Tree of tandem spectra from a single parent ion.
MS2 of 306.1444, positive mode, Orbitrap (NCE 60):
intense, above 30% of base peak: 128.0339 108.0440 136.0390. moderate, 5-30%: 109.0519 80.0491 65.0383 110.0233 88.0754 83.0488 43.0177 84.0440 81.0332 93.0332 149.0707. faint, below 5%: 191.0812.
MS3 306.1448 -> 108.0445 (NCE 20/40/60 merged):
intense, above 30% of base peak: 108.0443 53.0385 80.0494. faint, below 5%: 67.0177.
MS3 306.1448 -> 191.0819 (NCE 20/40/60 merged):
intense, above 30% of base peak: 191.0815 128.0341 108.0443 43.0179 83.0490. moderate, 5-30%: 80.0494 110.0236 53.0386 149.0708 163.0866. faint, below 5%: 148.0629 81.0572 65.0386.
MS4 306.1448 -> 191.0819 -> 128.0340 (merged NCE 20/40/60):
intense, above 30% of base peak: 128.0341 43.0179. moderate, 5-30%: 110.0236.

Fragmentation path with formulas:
C15H20N3O4+ -(C9H14N2O3)-> C6H6NO+
C15H20N3O4+ -(C5H9NO2)-> C10H11N2O2+
ADDUCT: [M+H]+
FORMULA: C15H19N3O4
SMILES: Cc1cc(C(=O)NCC(c2ccco2)N2CCOCC2)no1
